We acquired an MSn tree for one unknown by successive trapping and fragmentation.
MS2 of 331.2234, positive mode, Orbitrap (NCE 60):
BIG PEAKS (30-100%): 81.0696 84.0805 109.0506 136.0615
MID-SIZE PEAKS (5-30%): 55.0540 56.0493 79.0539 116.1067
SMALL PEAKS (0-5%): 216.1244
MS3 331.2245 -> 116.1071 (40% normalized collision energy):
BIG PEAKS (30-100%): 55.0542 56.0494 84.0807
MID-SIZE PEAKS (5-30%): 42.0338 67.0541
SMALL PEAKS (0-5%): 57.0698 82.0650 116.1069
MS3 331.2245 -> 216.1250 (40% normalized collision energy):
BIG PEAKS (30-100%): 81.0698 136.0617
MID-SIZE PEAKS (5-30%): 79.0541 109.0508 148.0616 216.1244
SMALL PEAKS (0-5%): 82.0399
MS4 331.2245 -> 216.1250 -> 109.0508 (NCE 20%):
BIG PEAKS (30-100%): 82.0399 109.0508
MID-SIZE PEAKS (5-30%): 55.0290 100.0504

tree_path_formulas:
C17H27N6O+ -(C11H13N5)-> C6H14NO+
C17H27N6O+ -(C6H13NO)-> C11H14N5+
adduct	[M+H]+
formula	C17H26N6O
smiles	COC1CCN(C2(CNc3cncc4ncnn34)CCCC2)CC1
